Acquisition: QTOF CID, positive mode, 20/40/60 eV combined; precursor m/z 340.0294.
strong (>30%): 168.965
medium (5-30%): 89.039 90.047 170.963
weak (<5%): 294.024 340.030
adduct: [M+H]+
formula: C13H14BrN3O3
fragments: 168.965 C7H6Br+, 90.047 C7H6+, 89.039 C7H5+
smiles: c1(C)nonc1CN(CC(=O)O)Cc1cccc(Br)c1
